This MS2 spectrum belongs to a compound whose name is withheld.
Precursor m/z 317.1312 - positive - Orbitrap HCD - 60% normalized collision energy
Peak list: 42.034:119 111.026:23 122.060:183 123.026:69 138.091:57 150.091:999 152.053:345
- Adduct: [M+H]+
- Uncharged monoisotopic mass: 316.1245
- Formula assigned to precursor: C17H21N2O2S+
- Identify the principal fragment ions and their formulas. 152.053 C8H10NS+, 150.091 C9H12NO+, 123.026 C7H7S+, 122.060 C7H8NO+, 42.034 C2H4N+
- Suggest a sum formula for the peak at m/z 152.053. C8H10NS+
- Precursor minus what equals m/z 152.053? C9H11NO2
- Candidate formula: C17H20N2O2S
- Sum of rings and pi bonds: 9
- Detected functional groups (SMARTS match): amide, tertiary amine, benzene ring, thiophene
- Identified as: N-(4-ethoxyphenyl)-2-{4H,5H,6H,7H-thieno[3,2-c]pyridin-5-yl}acetamide
- Which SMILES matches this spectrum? CCOc1ccc(NC(=O)CN2CCc3sccc3C2)cc1
